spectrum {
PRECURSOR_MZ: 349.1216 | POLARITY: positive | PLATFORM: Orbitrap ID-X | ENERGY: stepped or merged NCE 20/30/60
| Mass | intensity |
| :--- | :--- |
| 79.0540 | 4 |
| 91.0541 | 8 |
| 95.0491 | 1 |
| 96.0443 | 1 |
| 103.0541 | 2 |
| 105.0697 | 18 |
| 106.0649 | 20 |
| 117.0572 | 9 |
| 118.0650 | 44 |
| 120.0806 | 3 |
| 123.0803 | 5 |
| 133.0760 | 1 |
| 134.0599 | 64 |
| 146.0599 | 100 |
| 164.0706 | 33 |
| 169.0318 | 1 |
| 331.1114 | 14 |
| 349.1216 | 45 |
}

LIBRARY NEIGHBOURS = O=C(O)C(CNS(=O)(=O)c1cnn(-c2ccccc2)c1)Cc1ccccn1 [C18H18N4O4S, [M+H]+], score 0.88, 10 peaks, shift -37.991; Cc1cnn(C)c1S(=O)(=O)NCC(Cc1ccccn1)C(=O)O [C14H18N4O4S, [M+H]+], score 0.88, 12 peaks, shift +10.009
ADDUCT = [M+H]+
NEUTRAL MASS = 348.1144
FORMULA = C17H20N2O4S
PRECURSOR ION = C17H21N2O4S+
SMILES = Cc1ccc(C)c(S(=O)(=O)NCC(Cc2ccccn2)C(=O)O)c1
